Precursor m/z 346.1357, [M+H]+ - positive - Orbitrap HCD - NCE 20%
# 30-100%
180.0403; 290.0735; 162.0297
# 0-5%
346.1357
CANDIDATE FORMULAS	C8H15F4N9O2 (-0.2 ppm), C15H21ClF5N (+0.4 ppm), C18H17F2N3O2 (-1.3 ppm), C10H25Cl2N7S (+4.4 ppm), C10H24N3O8P (-4.9 ppm); 36 CHNOPSFCl formulas within 5 ppm
FORMULA	C18H17F2N3O2
PRECURSOR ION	C18H18F2N3O2+
FRAGMENTS	290.0735 C14H10F2N3O2+; 162.0297 C7H4N3O2+
GROUPS	ketone; benzene ring; pyridine; pyrazole; aryl fluoride
SMILES	C(CCC)Oc1c(C(=O)c2c(F)cc(C)cc2F)cnc2[nH]ncc12
NAME	4GF4A623RF
